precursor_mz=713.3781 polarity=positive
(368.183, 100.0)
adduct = [2M+Na]+
formula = C20H27NO4
precursor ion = C40H54N2NaO8+
fragments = 368.183 C20H27NNaO4+
instrument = Bruker timsTOF Pro 2
collision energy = 20 eV
ccs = 258.2
